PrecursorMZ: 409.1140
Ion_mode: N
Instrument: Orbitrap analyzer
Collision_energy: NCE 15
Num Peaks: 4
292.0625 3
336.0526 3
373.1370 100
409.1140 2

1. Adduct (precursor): [M+Cl]-
2. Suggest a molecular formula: C20H20F2N2O3
3. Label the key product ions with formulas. 373.1370 C20H19F2N2O3-
4. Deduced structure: O=C(NOCc1ccc(F)cc1)C1CCCN(C(=O)c2ccc(F)cc2)C1
